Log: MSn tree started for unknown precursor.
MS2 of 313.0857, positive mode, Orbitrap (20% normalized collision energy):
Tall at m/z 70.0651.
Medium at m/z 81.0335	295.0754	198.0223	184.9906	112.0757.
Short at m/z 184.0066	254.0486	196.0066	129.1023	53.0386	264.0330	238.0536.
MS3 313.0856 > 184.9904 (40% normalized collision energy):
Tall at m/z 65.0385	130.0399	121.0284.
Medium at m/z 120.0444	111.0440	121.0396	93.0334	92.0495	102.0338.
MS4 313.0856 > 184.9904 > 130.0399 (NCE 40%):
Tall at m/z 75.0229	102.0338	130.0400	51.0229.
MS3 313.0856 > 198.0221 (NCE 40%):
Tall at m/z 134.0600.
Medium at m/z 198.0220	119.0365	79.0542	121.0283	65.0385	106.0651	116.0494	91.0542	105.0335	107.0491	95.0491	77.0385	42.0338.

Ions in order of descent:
C13H17N2O5S+ -(C6H12N2O)-> C7H5O4S+
C13H17N2O5S+ -(C5H9NO2)-> C8H8NO3S+
Name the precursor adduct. [M+H]+. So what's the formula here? C13H16N2O5S. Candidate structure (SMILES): CNC(=O)C1CCCN1S(=O)(=O)c1ccccc1C(=O)O.
